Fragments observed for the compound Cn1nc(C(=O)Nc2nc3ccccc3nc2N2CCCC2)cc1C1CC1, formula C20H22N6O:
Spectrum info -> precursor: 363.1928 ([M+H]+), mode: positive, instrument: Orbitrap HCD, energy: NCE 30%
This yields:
+++ (30-100%) | 167.0816 149.0709
++ (5-30%) | 363.1940 294.1360
+ (0-5%) | 213.1139 135.0915
